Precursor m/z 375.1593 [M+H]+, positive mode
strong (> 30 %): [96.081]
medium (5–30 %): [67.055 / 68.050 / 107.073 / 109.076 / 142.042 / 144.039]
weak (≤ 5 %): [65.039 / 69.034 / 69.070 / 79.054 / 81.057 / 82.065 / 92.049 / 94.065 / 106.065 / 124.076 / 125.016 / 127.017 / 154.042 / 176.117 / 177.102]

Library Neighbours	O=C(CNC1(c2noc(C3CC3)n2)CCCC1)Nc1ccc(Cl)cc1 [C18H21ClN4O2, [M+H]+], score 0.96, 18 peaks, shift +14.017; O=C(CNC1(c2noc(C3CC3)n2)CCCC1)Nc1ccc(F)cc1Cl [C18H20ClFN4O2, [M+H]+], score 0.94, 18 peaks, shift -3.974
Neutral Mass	374.1510
Formula	C19H23ClN4O2
Smiles	Cc1ccc(NC(=O)CNC2(c3noc(C4CC4)n3)CCCC2)cc1Cl
Instrument	Bruker timsTOF Pro 2
Collision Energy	60 eV
Ccs	191.3
